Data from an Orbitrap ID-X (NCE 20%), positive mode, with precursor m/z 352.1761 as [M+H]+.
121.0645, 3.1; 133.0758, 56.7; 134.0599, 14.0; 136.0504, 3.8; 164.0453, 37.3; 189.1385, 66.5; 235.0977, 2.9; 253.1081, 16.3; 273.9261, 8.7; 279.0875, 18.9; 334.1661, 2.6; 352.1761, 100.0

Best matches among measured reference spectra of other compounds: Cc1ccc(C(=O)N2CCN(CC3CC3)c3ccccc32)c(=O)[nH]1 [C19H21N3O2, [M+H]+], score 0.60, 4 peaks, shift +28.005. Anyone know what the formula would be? C19H21N5O2. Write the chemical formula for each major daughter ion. 279.0875 C15H11N4O2+; 189.1385 C12H17N2+; 133.0758 C8H9N2+. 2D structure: O=C(Nc1ccc(C(=O)NCC(C)C)cc1C)c1ccc2[nH]ncc2n1.
